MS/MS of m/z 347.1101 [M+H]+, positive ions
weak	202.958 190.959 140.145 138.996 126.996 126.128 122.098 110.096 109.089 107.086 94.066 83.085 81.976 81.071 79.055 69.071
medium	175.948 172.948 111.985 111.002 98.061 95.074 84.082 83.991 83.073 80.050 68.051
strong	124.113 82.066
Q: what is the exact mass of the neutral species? 346.1021. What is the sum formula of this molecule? C14H22N2O4S2. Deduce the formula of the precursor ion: C14H23N2O4S2+. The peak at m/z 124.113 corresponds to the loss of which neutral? C6H9NO4S2. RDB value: 5. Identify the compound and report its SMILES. COC(=O)c1ncsc1S(=O)(=O)N1CCCC(C(C)(C)C)C1. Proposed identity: methyl 5-[(3-tert-butylpiperidin-1-yl)sulfonyl]-1,3-thiazole-4-carboxylate. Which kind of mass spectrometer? Bruker timsTOF Pro 2. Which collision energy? 60 eV. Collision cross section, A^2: 173.7.
